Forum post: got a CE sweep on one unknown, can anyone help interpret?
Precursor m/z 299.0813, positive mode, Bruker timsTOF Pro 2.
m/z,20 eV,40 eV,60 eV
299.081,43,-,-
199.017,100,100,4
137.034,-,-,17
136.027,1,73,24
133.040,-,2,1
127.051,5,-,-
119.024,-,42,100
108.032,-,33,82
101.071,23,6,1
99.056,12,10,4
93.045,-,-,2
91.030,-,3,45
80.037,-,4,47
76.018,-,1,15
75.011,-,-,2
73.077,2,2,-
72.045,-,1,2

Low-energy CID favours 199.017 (C7H7N2O3S+), whereas high-energy CID favours 119.024 (C6H3N2O+).
Which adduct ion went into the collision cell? [M+H]+
Can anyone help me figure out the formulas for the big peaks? 199.017 C7H7N2O3S+; 119.024 C6H3N2O+; 108.032 C5H4N2O+; 101.071 C4H9N2O+; 99.056 C4H7N2O+; 91.030 C5H3N2+; 80.037 C4H4N2+; 76.018 C5H2N+
What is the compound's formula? C11H14N4O4S
Any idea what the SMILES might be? CS(=O)(=O)c1ccc(NC(=O)N2CCNC(=O)C2)cn1
